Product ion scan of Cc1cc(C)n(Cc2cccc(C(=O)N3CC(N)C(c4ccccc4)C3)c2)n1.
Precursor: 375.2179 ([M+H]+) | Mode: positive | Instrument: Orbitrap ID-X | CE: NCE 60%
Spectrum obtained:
mass: 65.038 89.038 91.054 109.076 117.057 117.070 119.049 132.081 137.059 143.073 144.081 146.060 160.076 170.084 185.108 213.103
I(rel): 6 8 100 9 5 7 81 8 5 6 16 18 4 10 29 12
ann: - [C7H5+] [C7H7+] [C6H9N2+] [C8H7N+] [C9H9+] [C8H7O+] [C9H10N+] - [C10H9N+] [C10H10N+] [C9H8NO+] [C10H10NO+] [C11H10N2+] [C12H13N2+] [C13H13N2O+]
